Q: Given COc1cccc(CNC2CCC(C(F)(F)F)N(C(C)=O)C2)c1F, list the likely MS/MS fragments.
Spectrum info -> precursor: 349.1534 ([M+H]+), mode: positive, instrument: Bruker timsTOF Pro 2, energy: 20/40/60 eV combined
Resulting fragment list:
mz <- c(139.056, 152.069, 349.154, 109.046, 194.080, 96.038, 124.034, 83.030, 91.055, 105.038, 307.144, 132.063)
intensity <- c(100, 59, 33, 16, 15, 7, 5, 4, 3, 3, 3, 2)
ann <- c(NA, "C6H9F3N+", "C16H21F4N2O2+", NA, "C8H11F3NO+", NA, NA, "C5H4F+", "C7H7+", "C4H5F2N+", "C14H19F4N2O+", "C6H8F2N+")
Ion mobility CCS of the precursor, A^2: 177.6
